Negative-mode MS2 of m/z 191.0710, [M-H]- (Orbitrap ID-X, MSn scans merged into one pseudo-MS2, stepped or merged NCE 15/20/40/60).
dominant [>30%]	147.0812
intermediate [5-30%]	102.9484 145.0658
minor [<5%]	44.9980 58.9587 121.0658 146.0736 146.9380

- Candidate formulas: C9H14F2S (-0.8 ppm), C11H12O3 (-1.9 ppm), C6H13ClN4O (+2.5 ppm), C5H13N4O2P (+3.5 ppm)
- Neutral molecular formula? C11H12O3
- Fragment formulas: 147.0812 C10H11O-, 145.0658 C10H9O-
- Please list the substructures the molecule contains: carboxylic acid, benzene ring
- Can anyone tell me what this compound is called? 5,6-dimethyl-2,3-dihydro-1-benzofuran-3-carboxylic acid
- Proposed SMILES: Cc1cc2c(cc1C)C(C(=O)O)CO2
